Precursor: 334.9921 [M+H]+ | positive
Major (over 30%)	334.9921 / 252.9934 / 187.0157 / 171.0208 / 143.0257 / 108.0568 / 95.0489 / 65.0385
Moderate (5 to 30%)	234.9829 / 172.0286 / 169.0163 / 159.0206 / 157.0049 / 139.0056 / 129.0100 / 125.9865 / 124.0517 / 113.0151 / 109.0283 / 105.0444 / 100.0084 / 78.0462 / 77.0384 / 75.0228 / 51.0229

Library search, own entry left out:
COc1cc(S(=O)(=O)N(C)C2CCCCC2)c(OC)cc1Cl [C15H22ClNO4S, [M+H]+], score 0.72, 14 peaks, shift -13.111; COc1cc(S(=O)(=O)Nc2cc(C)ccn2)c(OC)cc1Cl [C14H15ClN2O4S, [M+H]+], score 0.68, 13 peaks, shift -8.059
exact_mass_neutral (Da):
333.9849
Candidate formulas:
C11H11ClN2O4S2 (-0.2 ppm), C11H2F4N2O6 (-0.2 ppm), C12H12ClO5PS (+5.0 ppm); 50 CHNOPSFCl formulas within 5 ppm
Give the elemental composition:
C11H11ClN2O4S2
Annotated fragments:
172.0286 C8H9ClO2+; 171.0208 C8H8ClO2+; 159.0206 C7H8ClO2+; 143.0257 C7H8ClO+; 100.0084 C3H4N2S+
Structurally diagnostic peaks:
77.0384 = phenyl
Please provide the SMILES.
COc1cc(S(=O)(=O)Nc2nccs2)c(OC)cc1Cl
Instrument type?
Orbitrap ID-X, MSn scans merged into one pseudo-MS2
CE:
stepped or merged NCE 20/30/40/60
